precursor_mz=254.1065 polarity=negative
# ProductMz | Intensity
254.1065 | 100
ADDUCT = [M-H]-
CANDIDATE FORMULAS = C12H18ClN3O (-0.2 ppm), C9H21NO5S (-1.0 ppm), C7H15F2N5O3 (-2.0 ppm), C8H19FN3O3P (-4.0 ppm), C10H22FNOS2 (+4.3 ppm); 8 CHNOPSFCl formulas within 5 ppm
FORMULA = C12H18ClN3O
RDBE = 5
INSTRUMENT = Orbitrap ID-X
COLLISION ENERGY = 20% (normalized)
